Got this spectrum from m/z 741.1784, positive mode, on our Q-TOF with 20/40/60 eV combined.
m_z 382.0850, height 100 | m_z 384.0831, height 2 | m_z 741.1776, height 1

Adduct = [2M+Na]+
Neutral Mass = 359.0940
Formula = C17H17N3O4S
